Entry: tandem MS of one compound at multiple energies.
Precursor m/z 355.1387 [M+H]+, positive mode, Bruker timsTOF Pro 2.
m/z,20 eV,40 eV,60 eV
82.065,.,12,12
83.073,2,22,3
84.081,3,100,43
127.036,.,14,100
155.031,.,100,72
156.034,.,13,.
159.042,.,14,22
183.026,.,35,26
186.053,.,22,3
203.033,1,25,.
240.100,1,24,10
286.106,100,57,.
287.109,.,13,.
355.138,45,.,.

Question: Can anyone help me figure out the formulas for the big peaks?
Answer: 286.106 C14H15F3NO2+; 240.100 C13H13F3N+; 203.033 C9H6F3O2+; 186.053 C9H7F3N+; 183.026 C9H5F2O2+; 159.042 C8H6F3+; 155.031 C8H5F2O+; 84.081 C5H10N+
Question: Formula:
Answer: C16H17F3N4O2
Question: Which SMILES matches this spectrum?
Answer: O=C(O)C(c1ccccc1C(F)(F)F)N1CCCC(n2ccnn2)C1
Question: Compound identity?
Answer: 2-[3-(1H-1,2,3-triazol-1-yl)piperidin-1-yl]-2-[2-(trifluoromethyl)phenyl]acetic acid
